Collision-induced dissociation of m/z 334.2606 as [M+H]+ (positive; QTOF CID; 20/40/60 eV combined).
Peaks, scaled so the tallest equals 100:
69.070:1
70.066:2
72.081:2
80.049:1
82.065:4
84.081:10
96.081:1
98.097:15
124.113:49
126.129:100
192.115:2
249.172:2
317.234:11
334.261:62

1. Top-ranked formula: C18H31N5O
2. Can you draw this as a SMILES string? C1(c2cnn(CC)c2)NC(=O)CCC1NC1CCN(CCC)CC1
